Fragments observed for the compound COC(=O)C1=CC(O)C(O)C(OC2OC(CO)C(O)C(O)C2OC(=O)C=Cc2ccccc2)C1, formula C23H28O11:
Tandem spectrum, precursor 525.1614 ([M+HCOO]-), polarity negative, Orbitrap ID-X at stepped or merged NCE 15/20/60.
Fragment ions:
```
147.0451 <100.0%> (C9H7O2-)
189.0554 <21.3%> (C11H9O3-)
113.0244 <20.6%> (C5H5O3-)
161.0455 <20.2%> (C6H9O5-)
161.0608 <17.4%> (C10H9O2-)
119.0350 <14.4%> (C4H7O4-)
44.9979 <12.0%> (CHO2-)
179.0561 <11.6%> (C6H11O6-)
```
